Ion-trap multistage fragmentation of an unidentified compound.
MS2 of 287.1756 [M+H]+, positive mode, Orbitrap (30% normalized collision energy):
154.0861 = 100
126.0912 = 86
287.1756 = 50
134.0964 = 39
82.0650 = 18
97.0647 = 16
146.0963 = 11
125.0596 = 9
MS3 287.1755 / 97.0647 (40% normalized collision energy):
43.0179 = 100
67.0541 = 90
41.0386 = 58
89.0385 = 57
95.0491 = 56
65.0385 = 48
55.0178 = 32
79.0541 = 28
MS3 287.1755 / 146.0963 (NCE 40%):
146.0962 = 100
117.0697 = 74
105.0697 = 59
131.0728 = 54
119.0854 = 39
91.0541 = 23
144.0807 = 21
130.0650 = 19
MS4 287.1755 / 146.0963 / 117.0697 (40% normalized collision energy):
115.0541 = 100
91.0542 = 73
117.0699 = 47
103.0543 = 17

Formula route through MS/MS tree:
C17H23N2O2+, minus C11H14N2O gives C6H9O+
C17H23N2O2+, minus C7H11NO2 gives C10H12N+, minus CH3N gives C9H9+
- State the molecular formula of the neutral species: C17H22N2O2
- Enter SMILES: O=C(N1CCc2ccccc2C1)C12CNCC1CCOC2
